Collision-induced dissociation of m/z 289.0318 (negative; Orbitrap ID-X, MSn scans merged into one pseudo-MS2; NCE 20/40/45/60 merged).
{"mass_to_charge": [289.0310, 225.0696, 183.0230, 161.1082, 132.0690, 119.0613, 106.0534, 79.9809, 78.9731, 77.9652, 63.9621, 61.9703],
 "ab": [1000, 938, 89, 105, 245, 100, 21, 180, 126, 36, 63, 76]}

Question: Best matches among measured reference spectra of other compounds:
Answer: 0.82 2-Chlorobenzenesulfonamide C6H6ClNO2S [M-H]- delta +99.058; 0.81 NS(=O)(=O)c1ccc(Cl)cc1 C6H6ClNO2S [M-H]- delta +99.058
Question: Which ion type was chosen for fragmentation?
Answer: [M-H]-
Question: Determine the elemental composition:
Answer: C10H14N2O4S2
Question: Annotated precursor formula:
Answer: C10H13N2O4S2-
Question: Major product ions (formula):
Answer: 225.0696 C10H13N2O2S-, 79.9809 H2NO2S-, 78.9731 HNO2S-
Question: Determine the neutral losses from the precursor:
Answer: O2S (sulfur dioxide) to 225.0696
Question: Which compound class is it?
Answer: Sulfanilides
Question: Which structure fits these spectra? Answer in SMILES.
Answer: O=S(N)(=O)c1ccc(N2CCCCS2(=O)=O)cc1
Question: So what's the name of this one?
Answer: sultiame
